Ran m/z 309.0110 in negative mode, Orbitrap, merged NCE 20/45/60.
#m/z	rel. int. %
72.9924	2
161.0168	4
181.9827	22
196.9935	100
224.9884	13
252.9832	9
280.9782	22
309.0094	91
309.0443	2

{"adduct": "[M-H]-", "formula": "C13H11ClN2O3S", "smiles": "Cc1ccc(Cl)c2sc(NC(=O)C3=COCCO3)nc12"}
